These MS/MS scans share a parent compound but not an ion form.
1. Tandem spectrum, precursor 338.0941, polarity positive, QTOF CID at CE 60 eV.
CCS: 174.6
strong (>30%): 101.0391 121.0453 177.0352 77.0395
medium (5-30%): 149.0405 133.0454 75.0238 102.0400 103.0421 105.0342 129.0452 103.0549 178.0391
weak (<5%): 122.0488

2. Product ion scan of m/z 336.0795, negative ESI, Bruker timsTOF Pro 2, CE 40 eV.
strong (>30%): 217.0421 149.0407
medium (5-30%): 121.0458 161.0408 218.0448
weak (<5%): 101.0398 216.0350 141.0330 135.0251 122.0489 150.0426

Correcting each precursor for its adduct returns 337.0868 from 338.0941 as [M+H]+, 337.0868 from 336.0795 as [M-H]-.
MolecularFormula: C18H12FN3O3
Formula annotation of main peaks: from the [M-H]- precursor, 161.0408 C10H6FO-; 149.0407 C9H6FO-; 121.0458 C8H6F-; 101.0398 C8H5-
Please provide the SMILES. c1cc(F)cc2c(C)c(C(=O)Nc3nonc3-c3ccccc3)oc12
